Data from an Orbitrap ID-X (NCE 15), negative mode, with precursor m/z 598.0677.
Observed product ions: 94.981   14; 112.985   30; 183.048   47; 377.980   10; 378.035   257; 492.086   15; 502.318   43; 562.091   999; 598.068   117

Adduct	[M+Cl]-
Formula	C25H20F7NO4S
Class	Benzenoids > Benzene and substituted derivatives > Biphenyls and derivatives
Smiles	c1cc(-c2ccc(C(O)(C(F)(F)F)C(F)(F)F)cc2F)ccc1NC(=O)Cc1ccc(S(=O)(=O)CC)cc1
